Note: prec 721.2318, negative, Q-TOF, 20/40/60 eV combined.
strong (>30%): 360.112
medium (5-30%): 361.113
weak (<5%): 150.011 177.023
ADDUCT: [2M-H]-
FORMULA: C18H20ClN3O3
FRAGMENTS: 360.112 C18H19ClN3O3-; 177.023 C9H6ClN2-
SMILES: O=C(O)CCC1CCCN(C(=O)c2ccn(-c3cccc(Cl)c3)n2)C1
